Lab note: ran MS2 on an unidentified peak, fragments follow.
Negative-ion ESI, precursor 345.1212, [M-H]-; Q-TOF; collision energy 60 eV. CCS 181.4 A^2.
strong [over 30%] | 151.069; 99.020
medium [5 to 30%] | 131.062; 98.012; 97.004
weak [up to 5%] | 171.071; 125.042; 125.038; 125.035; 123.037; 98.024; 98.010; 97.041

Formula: C14H20F2N4O2S
Groups: amide; thioether; imidazole
Smiles: CSCCC(NC(=O)c1c(C(F)F)nc2n1CCCC2)C(N)=O
